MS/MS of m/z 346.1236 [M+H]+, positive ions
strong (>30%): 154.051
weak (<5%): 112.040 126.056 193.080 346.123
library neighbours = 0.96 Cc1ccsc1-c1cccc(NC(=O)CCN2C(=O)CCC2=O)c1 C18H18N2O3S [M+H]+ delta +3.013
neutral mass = 345.1147
formula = C17H19N3O3S
groups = amide, imide, benzene ring, thiazole
smiles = CC(CNC(=O)CCN1C(=O)CCC1=O)c1nc2ccccc2s1
name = N-[2-(1,3-benzothiazol-2-yl)propyl]-3-(2,5-dioxopyrrolidin-1-yl)propanamide
instrument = Bruker timsTOF Pro 2
collision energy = 20 eV
